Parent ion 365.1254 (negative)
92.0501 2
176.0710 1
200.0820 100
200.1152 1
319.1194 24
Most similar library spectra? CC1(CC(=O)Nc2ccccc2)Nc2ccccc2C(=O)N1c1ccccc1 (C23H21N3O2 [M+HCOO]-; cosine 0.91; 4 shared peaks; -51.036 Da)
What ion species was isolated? [M+HCOO]-
Q: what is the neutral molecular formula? C18H16N4O2
Q: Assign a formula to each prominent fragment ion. 319.1194 C18H15N4O2-, 200.0820 C11H10N3O-
What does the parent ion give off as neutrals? CH2O2 (formic acid from the adduct) to 319.1194
Predicted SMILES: Cn1nc(-c2cccc(NC(=O)Nc3ccccc3)c2)ccc1=O
MS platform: Orbitrap ID-X
Collision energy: 20% (normalized)
